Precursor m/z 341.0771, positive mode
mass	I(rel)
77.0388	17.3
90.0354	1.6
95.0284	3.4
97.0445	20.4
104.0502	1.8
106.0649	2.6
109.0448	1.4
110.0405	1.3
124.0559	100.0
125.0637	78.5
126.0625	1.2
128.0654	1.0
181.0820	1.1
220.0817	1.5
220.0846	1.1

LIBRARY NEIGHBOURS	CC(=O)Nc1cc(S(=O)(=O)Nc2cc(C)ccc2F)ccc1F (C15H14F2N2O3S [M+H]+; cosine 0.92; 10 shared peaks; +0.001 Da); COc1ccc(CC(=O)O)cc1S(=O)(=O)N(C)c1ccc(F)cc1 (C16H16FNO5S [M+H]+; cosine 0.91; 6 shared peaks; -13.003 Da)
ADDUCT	[M+H]+
CANDIDATE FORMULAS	C15H14F2N2O3S (+1.5 ppm), C13H14ClFN6S (+7.4 ppm), C12H16Cl2F2N4O (+8.5 ppm), C19H14FO3P (+9.9 ppm); 116 CHNOPSFCl formulas within 10 ppm
FORMULA	C15H14F2N2O3S
FRAGMENTS	124.0559 C7H7FN+, 97.0445 C6H6F+, 95.0284 C6H4F+, 77.0388 C6H5+
DIAGNOSTIC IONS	77.0388 = phenyl
RDBE	9
GROUPS	amide, aniline nitrogen, sulfonamide, benzene ring, aryl fluoride
SMILES	CC(=O)Nc1cc(S(=O)(=O)Nc2ccc(F)c(C)c2)ccc1F
INSTRUMENT	Bruker timsTOF Pro 2
COLLISION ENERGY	60 eV
CCS	180.6
